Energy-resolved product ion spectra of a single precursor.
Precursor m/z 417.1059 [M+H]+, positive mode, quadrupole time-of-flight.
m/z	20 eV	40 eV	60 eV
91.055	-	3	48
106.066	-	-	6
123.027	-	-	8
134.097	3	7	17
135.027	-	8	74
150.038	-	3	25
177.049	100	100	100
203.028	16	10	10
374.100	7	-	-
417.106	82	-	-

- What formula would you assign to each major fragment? 203.028 C10H7N2OS+, 177.049 C9H9N2S+, 150.038 C8H8NS+, 91.055 C7H7+
- Molecular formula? C19H20N4O3S2
- Annotated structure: CN(C)S(=O)(=O)c1ccc(CNC(=O)Nc2ncc(-c3ccccc3)s2)cc1
